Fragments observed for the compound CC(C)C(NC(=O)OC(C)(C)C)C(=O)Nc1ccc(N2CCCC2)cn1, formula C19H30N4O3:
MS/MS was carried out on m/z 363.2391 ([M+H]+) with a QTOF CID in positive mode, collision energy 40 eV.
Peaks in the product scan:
{"data": [[164.1191,100],[190.0982,13],[263.1877,7],[72.0810,6],[246.1601,4],[218.1657,3],[174.1035,3],[147.0918,3]]}
